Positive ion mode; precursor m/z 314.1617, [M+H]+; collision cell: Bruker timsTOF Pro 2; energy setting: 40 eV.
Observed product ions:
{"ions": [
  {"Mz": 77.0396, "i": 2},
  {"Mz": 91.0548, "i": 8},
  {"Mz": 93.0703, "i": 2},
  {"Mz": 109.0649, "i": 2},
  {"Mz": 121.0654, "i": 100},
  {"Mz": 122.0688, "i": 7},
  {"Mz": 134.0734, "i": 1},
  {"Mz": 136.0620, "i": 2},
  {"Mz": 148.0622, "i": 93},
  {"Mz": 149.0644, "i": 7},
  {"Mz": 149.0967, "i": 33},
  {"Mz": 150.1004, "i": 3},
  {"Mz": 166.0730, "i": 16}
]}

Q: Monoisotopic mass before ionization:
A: 313.1539
Q: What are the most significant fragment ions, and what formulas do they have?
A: 149.0967 C10H13O+, 148.0622 C6H6N5+, 121.0654 C8H9O+
Q: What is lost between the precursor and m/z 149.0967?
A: C6H7N5O
Q: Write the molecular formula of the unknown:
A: C16H19N5O2
Q: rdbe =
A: 10
Q: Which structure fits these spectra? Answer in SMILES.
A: CCC(Nc1ccc2nnc(CO)n2n1)c1ccc(OC)cc1
Q: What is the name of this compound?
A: (6-{[1-(4-methoxyphenyl)propyl]amino}-[1,2,4]triazolo[4,3-b]pyridazin-3-yl)methanol
